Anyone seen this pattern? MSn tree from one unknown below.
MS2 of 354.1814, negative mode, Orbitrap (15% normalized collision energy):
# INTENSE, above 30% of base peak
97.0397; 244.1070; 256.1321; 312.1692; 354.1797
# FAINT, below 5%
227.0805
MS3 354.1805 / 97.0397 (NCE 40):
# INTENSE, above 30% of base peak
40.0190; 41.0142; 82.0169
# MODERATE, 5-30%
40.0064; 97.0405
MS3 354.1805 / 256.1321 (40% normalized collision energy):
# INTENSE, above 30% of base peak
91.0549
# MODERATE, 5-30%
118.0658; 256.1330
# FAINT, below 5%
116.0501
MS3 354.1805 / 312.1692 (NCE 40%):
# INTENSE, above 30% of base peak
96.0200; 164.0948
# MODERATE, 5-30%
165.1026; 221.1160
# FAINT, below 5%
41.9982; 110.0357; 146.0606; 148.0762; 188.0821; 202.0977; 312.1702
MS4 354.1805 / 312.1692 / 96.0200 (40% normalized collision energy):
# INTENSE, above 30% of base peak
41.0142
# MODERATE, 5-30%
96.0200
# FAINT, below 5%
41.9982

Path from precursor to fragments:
C20H24N3O3-, minus C16H19NO2 gives C4H5N2O-
Adduct: [M-H]-
Formula: C20H25N3O3
Smiles: Cc1cc(NC(=O)C(Cc2ccccc2)NC(=O)C2CCCCC2)no1
